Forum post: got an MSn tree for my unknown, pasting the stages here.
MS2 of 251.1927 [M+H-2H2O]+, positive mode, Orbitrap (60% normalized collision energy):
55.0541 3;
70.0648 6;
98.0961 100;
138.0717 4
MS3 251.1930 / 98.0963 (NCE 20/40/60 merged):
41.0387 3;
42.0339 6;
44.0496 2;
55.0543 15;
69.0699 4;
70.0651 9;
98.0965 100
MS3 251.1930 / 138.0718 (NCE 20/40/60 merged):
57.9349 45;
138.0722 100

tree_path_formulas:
C13H24BN2O2+, minus C7H12BNO2 gives C6H12N+
C13H24BN2O2+, minus C7H15N gives C6H9BNO2+
Formula: C13H27BN2O4
Smiles: NC(CCCCB(O)O)(CCN1CCCCC1)C(=O)O
Name: Arginase inhibitor 1
